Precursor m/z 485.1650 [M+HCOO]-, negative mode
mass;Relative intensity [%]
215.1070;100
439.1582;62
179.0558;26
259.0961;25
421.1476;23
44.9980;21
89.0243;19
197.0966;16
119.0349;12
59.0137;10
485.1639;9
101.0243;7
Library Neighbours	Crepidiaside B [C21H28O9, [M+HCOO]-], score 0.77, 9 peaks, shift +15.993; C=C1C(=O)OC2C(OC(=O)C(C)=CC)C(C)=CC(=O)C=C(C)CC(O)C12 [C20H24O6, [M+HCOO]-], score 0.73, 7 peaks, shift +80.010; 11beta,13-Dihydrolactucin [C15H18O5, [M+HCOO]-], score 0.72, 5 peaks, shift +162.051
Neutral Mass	440.1682
Formula	C21H28O10
Fragments	439.1582 C21H27O10-; 215.1070 C14H15O2-; 179.0558 C6H11O6-
Class	Organic oxygen compounds > Organooxygen compounds > Carbohydrates and carbohydrate conjugates
Np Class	Terpenoids > Sesquiterpenoids
Smiles	CC1=C2C(=O)C=C(COC3OC(CO)C(O)C(O)C3O)C2C2OC(=O)C(C)C2C(O)C1
Name	Cichorioside B
Reported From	Cichorium intybus, Cichorium endivia and others
Instrument	Orbitrap ID-X
Collision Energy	NCE 20
